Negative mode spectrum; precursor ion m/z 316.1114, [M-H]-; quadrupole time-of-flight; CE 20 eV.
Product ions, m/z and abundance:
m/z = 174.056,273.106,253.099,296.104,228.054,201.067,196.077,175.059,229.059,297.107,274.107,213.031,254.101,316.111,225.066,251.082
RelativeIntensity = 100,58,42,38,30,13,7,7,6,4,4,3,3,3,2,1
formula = C16H16FN3O3
groups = amide; benzene ring; pyridine; pyrrolidine
smiles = Cn1cc(C(=O)N2CC(F)CC2C(N)=O)c2ccccc2c1=O
name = (2S,4R)-4-fluoro-1-(2-methyl-1-oxo-1,2-dihydroisoquinoline-4-carbonyl)pyrrolidine-2-carboxamide
